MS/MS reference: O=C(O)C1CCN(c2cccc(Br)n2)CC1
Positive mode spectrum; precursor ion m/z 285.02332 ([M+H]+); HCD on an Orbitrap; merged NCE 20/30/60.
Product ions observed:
strong (>30%): 285.02336 [C11H14BrN2O2+] 184.97086 [C6H6BrN2+] 267.01277 [C11H12BrN2O+] 239.01782 [C10H12BrN2+]
medium (5-30%): 210.98662 [C8H8BrN2+] 105.04460 [C6H5N2+] 55.05416 [C4H7+] 237.00227 [C10H10BrN2+] 131.06032 [C8H7N2+]
weak (<5%): 173.95500 67.05410 [C5H7+] 169.07601 [C11H9N2+] 132.06805 [C8H8N2+] 172.97093 [C5H6BrN2+] 249.00208 [C11H10BrN2+]
